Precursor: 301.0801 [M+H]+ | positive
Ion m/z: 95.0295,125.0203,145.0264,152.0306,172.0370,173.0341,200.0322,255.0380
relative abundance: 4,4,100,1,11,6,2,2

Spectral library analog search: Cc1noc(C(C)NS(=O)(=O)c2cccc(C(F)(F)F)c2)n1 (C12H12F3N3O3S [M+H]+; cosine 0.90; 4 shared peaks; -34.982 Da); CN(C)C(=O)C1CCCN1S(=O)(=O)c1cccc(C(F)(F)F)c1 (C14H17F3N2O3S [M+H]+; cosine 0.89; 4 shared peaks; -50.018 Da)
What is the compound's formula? C13H11F3N2O3
Deduce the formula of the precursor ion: C13H12F3N2O3+
Deduced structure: CCOC(=O)c1nn(-c2cccc(C(F)(F)F)c2)cc1O
Instrument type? Bruker timsTOF Pro 2
Collision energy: 60 eV
Collision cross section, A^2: 165.3
